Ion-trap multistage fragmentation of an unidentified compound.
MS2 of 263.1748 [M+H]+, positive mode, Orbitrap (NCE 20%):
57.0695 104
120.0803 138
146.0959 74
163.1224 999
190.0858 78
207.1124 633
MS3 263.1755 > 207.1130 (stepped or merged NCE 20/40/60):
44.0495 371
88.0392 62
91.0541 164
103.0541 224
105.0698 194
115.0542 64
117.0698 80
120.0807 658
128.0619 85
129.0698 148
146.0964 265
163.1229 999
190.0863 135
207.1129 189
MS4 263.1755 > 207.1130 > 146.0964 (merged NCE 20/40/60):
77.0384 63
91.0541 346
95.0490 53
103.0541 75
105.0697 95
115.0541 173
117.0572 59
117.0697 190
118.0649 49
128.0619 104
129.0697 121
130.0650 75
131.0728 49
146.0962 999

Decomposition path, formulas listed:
C15H23N2O2+ -(C4H8)-> C11H15N2O2+ -(CH3NO2)-> C10H12N+
1. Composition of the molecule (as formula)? C15H22N2O2
2. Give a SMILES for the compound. CC(C)(C)OC(=O)N1CCNC(c2ccccc2)C1
